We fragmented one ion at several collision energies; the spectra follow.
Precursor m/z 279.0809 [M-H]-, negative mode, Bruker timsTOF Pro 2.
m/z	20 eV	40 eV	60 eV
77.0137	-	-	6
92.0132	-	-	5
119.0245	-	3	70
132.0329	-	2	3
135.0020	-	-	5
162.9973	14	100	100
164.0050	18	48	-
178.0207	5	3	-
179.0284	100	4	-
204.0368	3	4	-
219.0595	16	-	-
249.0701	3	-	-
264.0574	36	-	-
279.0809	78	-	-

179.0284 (C8H7N2OS-) dominates at low energy and 162.9973 (C7H3N2OS-) at high energy.
FRAGMENTS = 264.0574 C12H12N2O3S-, 219.0595 C11H11N2OS-, 179.0284 C8H7N2OS-, 164.0050 C7H4N2OS-, 162.9973 C7H3N2OS-
FORMULA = C13H16N2O3S
SMILES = COc1ccc2nc(SCC3COCOC3)[nH]c2c1
NAME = 2-{[(1,3-dioxan-5-yl)methyl]sulfanyl}-6-methoxy-1H-1,3-benzodiazole
